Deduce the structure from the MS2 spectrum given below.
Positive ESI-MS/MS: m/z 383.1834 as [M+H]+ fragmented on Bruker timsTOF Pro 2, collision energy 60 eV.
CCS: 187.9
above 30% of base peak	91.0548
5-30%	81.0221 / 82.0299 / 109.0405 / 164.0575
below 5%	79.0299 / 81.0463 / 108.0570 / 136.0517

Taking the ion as [M+H]+, the neutral mass is 383.1834 - 1.0073 = 382.1761 Da.
The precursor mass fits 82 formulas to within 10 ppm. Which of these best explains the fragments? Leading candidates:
C16H23FN6O4 -0.9 ppm, 100%
C19H22N6O3 +2.1 ppm, 100%
C17H27N4O4P -2.3 ppm, 100%
Parsimony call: C19H22N6O3 (+2.1 ppm, RDBE 12) beats C16H23FN6O4, which covers the fragments equally but needs more heteroatom kinds.
Fragment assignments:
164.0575 C6H6N5O+, loss of C13H17NO2
91.0548 C7H7+, loss of C12H16N6O3; benzyl/tropylium
82.0299 C4H4NO+, loss of C15H19N5O2
It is 3-{2-[4-(benzyloxy)piperidin-1-yl]-2-oxoethyl}-7-methyl-3H,4H,7H-pyrazolo[3,4-d][1,2,3]triazin-4-one, C19H22N6O3; SMILES string Cn1ncc2c(=O)n(CC(=O)N3CCC(OCc4ccccc4)CC3)nnc21.
